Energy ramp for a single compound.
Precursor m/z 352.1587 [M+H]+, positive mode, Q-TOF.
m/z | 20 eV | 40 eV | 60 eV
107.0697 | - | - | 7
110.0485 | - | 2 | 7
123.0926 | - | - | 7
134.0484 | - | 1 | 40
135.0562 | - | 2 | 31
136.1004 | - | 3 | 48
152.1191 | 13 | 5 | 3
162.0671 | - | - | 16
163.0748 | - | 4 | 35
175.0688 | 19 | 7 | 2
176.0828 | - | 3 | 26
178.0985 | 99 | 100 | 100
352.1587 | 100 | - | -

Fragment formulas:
175.0688 C7H9F2N2O+
Anyone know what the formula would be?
C16H19F2N5O2
Proper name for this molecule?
1-[6-(2,2-difluoroethoxy)pyridin-2-yl]-3-{[2-(dimethylamino)pyridin-4-yl]methyl}urea
Give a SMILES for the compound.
CN(C)c1cc(CNC(=O)Nc2cccc(OCC(F)F)n2)ccn1
